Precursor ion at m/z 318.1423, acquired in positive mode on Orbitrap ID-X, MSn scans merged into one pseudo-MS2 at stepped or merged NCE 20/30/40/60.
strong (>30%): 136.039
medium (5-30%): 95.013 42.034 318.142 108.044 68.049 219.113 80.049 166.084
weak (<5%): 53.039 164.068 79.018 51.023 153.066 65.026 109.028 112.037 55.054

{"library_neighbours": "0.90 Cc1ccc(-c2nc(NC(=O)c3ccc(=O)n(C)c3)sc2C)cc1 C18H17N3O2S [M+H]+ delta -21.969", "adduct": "[M+H]+", "candidate_formulas": "C14H18F3N3O2 (-0.3 ppm), C12H15N9O2 (+0.5 ppm), C15H22F2NO2P (-1.9 ppm); 20 CHNOPSFCl formulas within 5 ppm", "formula": "C14H18F3N3O2", "smiles": "Cn1cc(C(=O)NC2CCN(CC(F)(F)F)CC2)ccc1=O"}
